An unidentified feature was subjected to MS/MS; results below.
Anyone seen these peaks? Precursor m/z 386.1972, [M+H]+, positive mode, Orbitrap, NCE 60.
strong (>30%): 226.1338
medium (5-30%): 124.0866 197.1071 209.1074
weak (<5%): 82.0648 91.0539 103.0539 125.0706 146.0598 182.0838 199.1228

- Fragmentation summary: 226.1338 C14H16N3+, 209.1074 C14H13N2+, 197.1071 C13H13N2+, 146.0598 C9H8NO+, 124.0866 C6H10N3+, 103.0539 C8H7+, 91.0539 C7H7+
- From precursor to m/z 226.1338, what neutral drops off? C9H8N2O
- Do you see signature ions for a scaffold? 91.0539 = benzyl/tropylium
- Which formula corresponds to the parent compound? C23H23N5O
- Functional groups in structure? amide; aniline nitrogen; benzene ring; indole; pyrimidine
- Connectivity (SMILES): Cc1cc(C)nc(NC(Cc2ccccc2)C(=O)Nc2cccc3[nH]ccc23)n1
